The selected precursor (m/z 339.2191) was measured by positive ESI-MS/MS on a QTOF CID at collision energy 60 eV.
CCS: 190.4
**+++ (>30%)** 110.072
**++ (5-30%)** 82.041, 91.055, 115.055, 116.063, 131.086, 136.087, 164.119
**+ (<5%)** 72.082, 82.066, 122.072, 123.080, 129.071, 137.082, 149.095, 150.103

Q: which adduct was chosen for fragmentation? [M+H]+. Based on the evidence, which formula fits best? C20H26N4O. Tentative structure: C1Cc2nnc(C(NC(=O)CC=Cc3ccc(C)cc3)C(C)C)n2C1.
